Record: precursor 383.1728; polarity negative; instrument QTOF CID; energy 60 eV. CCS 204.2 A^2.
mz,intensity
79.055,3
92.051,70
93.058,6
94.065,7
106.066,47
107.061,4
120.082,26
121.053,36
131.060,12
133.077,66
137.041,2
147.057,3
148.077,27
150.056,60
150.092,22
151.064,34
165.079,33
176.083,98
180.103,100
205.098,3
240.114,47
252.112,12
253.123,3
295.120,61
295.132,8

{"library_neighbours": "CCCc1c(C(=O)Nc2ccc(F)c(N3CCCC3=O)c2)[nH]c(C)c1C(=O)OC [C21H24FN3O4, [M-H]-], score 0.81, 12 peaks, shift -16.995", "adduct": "[M-H]-", "neutral_mass": "384.1798", "candidate_formulas": "C20H24N4O4 (+0.8 ppm), C13H26F6N4S (+4.8 ppm), C17H34ClO5P (-8.2 ppm), C10H28N10O2S2 (-9.7 ppm); 82 CHNOPSFCl formulas within 10 ppm", "formula": "C20H24N4O4", "fragments": "180.103 C10H14NO2-; 176.083 C9H10N3O-; 92.051 C6H6N-", "smiles": "CCCc1c(C(=O)Nc2cccc(N3CCNC3=O)c2)[nH]c(C)c1C(=O)OC"}
